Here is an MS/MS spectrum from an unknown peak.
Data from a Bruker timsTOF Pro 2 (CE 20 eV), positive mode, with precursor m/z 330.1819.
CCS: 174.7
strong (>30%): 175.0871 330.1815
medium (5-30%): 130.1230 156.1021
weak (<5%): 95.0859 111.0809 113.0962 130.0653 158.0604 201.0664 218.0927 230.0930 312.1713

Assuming [M+H]+, subtracting the adduct gives 330.1819 - 1.0073 = 329.1746 Da for the neutral.
35 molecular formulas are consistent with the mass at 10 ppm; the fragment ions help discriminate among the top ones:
C11H23N9OS 0.0 ppm, 91%
C9H25FN7O3P +1.7 ppm, 98%
C18H23N3O3 +2.1 ppm, 100%
C12H24N7O2P +5.2 ppm, 91%
Since C18H23N3O3 explains more fragment intensity than any rival, it was chosen (+2.1 ppm, RDBE 9).
Candidate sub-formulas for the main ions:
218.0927 C11H12N3O2+, loss of C7H12O
201.0664 C11H9N2O2+, loss of C7H15NO
175.0871 C10H11N2O+, loss of C8H13NO2
156.1021 C8H14NO2+, loss of C10H10N2O
130.1230 C7H16NO+, loss of C11H8N2O2
Substructures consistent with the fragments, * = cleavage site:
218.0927 *NC(=O)NCc1cc(=O)[nH]c2ccccc12
201.0664 *C(=O)NCc1cc(=O)[nH]c2ccccc12
175.0871 *NCc1cc(=O)[nH]c2ccccc12
156.1021 *C(=O)NCCC1CCCCO1
The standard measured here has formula C18H23N3O3 and structure O=C(NCCC1CCCCO1)NCc1cc(=O)[nH]c2ccccc12.
Note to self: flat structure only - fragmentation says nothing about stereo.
